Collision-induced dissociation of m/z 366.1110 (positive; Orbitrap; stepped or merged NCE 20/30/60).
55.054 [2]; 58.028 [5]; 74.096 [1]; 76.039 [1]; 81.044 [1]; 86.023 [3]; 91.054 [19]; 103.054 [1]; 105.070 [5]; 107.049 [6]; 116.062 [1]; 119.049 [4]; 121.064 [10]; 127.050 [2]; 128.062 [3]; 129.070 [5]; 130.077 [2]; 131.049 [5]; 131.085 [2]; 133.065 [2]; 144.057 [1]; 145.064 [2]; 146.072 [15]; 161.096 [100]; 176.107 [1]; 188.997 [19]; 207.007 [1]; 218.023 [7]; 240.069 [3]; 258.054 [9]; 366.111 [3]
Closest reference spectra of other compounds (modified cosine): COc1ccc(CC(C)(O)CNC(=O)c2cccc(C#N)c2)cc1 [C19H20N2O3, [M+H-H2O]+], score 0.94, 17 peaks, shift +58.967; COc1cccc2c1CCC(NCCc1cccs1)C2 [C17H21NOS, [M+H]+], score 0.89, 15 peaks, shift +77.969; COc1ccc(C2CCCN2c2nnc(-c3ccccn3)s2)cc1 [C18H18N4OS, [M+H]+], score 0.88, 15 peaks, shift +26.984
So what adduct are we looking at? [M+H]+
Formula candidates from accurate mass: C10H20N7O4PS (+0.6 ppm), C16H19N3O5S (-2.2 ppm), C20H11N7O (+3.3 ppm); 55 CHNOPSFCl formulas within 5 ppm
Which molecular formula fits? C16H19N3O5S
Which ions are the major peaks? 188.997 C5H5N2O4S+, 161.096 C11H13O+, 91.054 C7H7+
Q: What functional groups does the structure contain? carboxylic acid; methoxy; sulfonamide; benzene ring; pyrrolidine; pyrazole
Structure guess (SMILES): COc1cccc(C2CCCN2S(=O)(=O)c2cnn(CC(=O)O)c2)c1
